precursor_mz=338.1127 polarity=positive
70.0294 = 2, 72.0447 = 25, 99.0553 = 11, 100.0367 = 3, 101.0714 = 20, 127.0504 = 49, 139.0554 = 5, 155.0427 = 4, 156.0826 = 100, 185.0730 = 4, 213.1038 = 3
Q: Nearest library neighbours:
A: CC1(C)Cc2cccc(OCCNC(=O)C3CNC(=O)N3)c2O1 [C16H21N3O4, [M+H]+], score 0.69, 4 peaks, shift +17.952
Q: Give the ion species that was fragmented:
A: [M+H]+
Q: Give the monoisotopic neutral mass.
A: 337.1050
Q: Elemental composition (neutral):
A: C13H15F4N3O3
Q: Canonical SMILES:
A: O=C(CNC(=O)NCCOc1ccc(F)cc1)NCC(F)(F)F
Q: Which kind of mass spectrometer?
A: Bruker timsTOF Pro 2
Q: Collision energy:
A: 40 eV
Q: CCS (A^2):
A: 177.4
